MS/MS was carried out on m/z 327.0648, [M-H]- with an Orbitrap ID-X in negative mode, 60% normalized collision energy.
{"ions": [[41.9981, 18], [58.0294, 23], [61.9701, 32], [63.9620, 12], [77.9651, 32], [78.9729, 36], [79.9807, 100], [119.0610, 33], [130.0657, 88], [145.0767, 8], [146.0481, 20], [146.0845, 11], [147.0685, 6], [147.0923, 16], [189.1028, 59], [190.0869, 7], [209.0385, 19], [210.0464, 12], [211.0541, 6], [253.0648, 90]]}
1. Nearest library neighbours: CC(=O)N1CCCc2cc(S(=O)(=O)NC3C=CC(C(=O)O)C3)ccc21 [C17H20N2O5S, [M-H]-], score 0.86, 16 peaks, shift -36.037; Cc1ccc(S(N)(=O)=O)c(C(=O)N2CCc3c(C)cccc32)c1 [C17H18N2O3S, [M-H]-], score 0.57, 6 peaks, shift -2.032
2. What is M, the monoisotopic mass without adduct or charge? 328.0729
3. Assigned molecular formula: C13H16N2O6S
4. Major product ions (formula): 253.0648 C11H13N2O3S-, 130.0657 C9H8N-, 79.9807 H2NO2S-, 78.9729 HNO2S-, 77.9651 NO2S-
5. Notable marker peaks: 41.9981 = cyanate
6. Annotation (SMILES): c1cc2c(cc1S(=O)(=O)NOCC(=O)O)CCCN2C(C)=O
